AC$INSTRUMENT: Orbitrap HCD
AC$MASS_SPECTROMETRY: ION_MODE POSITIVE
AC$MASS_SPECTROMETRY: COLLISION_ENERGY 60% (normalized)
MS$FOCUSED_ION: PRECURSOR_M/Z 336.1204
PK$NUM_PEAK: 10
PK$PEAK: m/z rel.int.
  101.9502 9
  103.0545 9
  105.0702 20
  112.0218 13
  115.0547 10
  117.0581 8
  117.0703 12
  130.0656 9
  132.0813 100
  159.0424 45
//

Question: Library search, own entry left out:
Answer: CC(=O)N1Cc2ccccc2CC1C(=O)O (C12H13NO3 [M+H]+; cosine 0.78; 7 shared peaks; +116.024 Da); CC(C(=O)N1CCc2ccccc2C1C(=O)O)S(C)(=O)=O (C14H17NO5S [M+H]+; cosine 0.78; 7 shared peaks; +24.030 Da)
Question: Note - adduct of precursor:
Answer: [M+H]+
Question: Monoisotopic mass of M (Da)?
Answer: 335.1133
Question: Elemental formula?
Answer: C18H16F3NO2
Question: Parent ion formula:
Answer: C18H17F3NO2+
Question: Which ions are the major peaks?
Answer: 132.0813 C9H10N+; 117.0703 C9H9+; 105.0702 C8H9+
Question: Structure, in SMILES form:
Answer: O=C(C(O)c1cccc(C(F)(F)F)c1)N1CCc2ccccc2C1
